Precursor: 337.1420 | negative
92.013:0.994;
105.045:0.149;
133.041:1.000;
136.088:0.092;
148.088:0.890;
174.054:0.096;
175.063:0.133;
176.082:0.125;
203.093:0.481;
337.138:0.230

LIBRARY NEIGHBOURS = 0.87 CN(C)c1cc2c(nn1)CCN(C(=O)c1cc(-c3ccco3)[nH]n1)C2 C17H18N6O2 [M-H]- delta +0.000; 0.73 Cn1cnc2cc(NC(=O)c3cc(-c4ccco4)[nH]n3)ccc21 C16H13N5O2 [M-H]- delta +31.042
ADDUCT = [M-H]-
FORMULA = C17H18N6O2
FRAGMENTS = 203.093 C10H11N4O-, 176.082 C9H10N3O-, 175.063 C8H7N4O-, 148.088 C8H10N3-, 136.088 C7H10N3-, 133.041 C7H5N2O-, 105.045 C6H5N2-
GROUPS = amide; furan; pyrazole
SMILES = CCNc1cc2c(nn1)CCN(C(=O)c1cc(-c3ccco3)[nH]n1)C2
INSTRUMENT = Bruker timsTOF Pro 2
COLLISION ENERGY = 40 eV
CCS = 190.9
